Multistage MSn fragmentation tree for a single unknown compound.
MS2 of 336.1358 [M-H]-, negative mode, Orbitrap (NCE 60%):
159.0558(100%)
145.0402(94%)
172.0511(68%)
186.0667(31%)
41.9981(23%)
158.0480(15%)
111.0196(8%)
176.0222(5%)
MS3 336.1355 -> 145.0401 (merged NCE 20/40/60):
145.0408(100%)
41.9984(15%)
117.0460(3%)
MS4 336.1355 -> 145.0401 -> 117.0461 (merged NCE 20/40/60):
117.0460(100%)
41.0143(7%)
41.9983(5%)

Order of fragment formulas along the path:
C19H18N3O3- -(C11H13NO2)-> C8H5N2O- -(CO)-> C7H5N2-
Molecular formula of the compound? C19H19N3O3. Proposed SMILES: COCc1cccc(C(=O)N(C)Cc2nc(=O)c3ccccc3[nH]2)c1.
